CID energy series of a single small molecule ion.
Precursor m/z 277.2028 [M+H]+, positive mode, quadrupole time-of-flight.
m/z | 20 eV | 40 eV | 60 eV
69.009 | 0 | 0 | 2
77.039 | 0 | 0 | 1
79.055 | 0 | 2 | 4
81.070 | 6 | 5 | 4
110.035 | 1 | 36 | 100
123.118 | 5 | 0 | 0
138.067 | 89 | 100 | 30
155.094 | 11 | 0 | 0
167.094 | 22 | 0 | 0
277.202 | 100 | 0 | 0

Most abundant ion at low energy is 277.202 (C15H25N4O+); at high energy it is 110.035 (C4H4N3O+).
What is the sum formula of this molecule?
C15H24N4O
Give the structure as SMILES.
CCn1nc(C)c(C(=O)N2CCCC2C2CCCC2)n1
